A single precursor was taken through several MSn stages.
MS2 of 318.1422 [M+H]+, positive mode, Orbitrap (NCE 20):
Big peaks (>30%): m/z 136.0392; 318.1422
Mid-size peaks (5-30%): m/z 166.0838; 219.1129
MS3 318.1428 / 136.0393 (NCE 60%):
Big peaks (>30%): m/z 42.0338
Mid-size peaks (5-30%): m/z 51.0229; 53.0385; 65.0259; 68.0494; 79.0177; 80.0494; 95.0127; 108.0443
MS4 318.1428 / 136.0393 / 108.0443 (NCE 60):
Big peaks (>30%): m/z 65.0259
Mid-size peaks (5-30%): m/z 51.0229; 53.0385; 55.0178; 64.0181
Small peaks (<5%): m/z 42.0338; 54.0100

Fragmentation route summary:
C14H19F3N3O2+, minus C7H13F3N2 gives C7H6NO2+, minus CO gives C6H6NO+
Question: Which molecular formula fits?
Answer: C14H18F3N3O2
Question: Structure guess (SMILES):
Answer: Cn1cc(C(=O)NC2CCN(CC(F)(F)F)CC2)ccc1=O
